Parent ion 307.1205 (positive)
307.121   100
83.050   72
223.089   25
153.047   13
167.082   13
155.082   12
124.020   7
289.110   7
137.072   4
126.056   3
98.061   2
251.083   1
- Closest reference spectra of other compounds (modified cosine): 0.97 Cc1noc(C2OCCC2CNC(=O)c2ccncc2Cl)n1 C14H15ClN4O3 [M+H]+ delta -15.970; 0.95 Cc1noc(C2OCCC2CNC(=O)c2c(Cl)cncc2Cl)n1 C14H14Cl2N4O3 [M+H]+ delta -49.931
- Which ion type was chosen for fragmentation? [M+H]+
- How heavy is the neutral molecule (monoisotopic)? 306.1128
- Candidate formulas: C13H23Cl2F3 (+1.1 ppm), C14H15FN4O3 (+1.3 ppm), C14H15F5N2 (-7.6 ppm); 45 CHNOPSFCl formulas within 10 ppm
- What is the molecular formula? C14H15FN4O3
- Product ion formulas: 289.110 C14H14FN4O2+, 223.089 C11H12FN2O2+, 153.047 C7H6FN2O+, 124.020 C6H3FNO+, 83.050 C5H7O+
- Please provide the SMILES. c1cncc(F)c1C(=O)NCC1CCOC1c1nc(C)no1
- Identified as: 3-fluoro-N-{[(2S,3S)-2-(3-methyl-1,2,4-oxadiazol-5-yl)oxolan-3-yl]methyl}pyridine-4-carboxamide
- Instrument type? Bruker timsTOF Pro 2
- CE: 20 eV
- CCS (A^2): 168.8
